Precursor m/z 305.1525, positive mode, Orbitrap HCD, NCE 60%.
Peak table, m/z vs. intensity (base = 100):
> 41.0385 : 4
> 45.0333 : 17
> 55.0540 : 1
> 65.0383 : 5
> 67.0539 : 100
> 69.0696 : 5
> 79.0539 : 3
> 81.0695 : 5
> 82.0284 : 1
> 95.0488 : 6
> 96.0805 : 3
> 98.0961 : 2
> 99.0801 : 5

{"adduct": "[M+H]+", "formula": "C13H24N2O4S", "smiles": "COCC1(C(=O)N2CC(C)C(CS(N)(=O)=O)C2)CCC1"}
